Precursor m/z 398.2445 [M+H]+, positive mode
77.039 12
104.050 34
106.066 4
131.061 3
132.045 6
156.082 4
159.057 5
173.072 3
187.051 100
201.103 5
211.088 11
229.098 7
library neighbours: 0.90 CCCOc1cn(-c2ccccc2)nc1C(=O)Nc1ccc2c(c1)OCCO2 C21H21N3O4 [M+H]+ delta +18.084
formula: C23H31N3O3
fragments: 229.098 C13H13N2O2+, 211.088 C13H11N2O+, 187.051 C10H7N2O2+, 104.050 C7H6N+, 77.039 C6H5+
diagnostic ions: 77.039 = phenyl
rdbe: 10
smiles: CCCOc1cn(-c2ccccc2)nc1C(=O)NC1CCC2(CCOCC2)CC1
name: N-{3-oxaspiro[5.5]undecan-9-yl}-1-phenyl-4-propoxy-1H-pyrazole-3-carboxamide
instrument: Bruker timsTOF Pro 2
collision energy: 60 eV
ccs: 208.4
